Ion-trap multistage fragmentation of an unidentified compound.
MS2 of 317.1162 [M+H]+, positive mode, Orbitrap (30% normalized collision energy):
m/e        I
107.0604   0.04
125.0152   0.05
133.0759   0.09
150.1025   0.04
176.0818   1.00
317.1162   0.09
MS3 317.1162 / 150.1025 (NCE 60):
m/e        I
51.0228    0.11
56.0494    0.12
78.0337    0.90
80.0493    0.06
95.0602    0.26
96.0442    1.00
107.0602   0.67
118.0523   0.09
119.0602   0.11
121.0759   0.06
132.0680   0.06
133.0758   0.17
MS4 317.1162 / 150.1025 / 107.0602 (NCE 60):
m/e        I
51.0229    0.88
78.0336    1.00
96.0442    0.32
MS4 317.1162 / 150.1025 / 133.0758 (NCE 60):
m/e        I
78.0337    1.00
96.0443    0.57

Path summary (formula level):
C16H18ClN4O+, minus C8H6ClNO gives C8H12N3+, minus C2H5N gives C6H7N2+
C16H18ClN4O+, minus C8H6ClNO gives C8H12N3+, minus H3N gives C8H9N2+
Question: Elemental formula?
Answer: C16H17ClN4O
Question: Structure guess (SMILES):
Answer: O=C(NCc1ccc(Cl)cc1)NC1CN(c2ccccn2)C1
